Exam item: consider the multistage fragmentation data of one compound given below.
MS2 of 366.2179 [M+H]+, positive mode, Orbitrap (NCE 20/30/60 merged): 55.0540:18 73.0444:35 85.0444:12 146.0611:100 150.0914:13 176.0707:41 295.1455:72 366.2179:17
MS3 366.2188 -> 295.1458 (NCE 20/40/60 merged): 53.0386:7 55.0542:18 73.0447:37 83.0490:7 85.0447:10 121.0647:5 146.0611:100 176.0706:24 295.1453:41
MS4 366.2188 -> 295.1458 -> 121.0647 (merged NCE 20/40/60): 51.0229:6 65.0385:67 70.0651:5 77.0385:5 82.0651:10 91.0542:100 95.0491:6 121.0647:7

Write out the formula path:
C19H29FN3O3+ -(C4H9N)-> C15H20FN2O3+ -(C7H11FN2O2)-> C8H9O+
{"formula": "C19H28FN3O3", "smiles": "c1(C(CNC(=O)N2CCC(F)(CO)C2)N2CCCC2)ccccc1OC"}
